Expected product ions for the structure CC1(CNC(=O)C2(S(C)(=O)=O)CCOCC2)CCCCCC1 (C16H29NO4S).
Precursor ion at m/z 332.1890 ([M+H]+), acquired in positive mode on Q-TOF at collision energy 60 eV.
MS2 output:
- intense (above 30% of base peak): 98.0604 [C5H8NO+]
- moderate (5-30%): 83.0864 [C6H11+] 99.0445 112.0762 [C6H10NO+]
- faint (below 5%): 70.0655 [C4H8N+] 83.0498 [C5H7O+] 128.0714 [C6H10NO2+] 168.1387 [C10H18NO+]
